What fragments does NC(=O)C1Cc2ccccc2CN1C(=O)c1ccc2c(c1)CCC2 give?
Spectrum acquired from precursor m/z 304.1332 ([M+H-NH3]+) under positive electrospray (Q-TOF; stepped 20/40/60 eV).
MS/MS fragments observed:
mz_array = [91.055, 115.055, 117.071, 145.066, 276.139]
intensity_array = [6, 16, 18, 100, 5]
Ion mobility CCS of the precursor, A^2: 173.4
